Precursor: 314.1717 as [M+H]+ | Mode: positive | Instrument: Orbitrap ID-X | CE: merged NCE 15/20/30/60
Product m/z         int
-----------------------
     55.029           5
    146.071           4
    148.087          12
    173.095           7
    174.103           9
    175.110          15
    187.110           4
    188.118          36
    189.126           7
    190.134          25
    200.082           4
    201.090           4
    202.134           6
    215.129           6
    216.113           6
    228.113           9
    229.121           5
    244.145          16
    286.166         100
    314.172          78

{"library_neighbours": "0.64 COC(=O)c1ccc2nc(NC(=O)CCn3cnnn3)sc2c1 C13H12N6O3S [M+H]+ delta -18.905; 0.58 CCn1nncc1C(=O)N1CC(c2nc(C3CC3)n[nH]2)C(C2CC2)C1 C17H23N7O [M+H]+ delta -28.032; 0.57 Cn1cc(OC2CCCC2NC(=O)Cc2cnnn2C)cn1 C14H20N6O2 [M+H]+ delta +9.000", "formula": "C15H19N7O", "fragments": "244.145 C14H18N3O+; 190.134 C11H16N3+; 188.118 C11H14N3+", "smiles": "c12cc(NC(=O)CCn3cnnn3)ccc1n(C)c(C(C)C)n2"}
